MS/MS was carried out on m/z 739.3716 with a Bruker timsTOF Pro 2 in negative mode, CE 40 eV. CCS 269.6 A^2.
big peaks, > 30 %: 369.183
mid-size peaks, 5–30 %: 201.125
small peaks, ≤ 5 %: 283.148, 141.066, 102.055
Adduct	[2M-H]-
Formula	C21H26N2O4
Smiles	O=C(Cc1ccc2ccccc2c1)NC(C(=O)NCC(C)C(=O)O)C(C)C
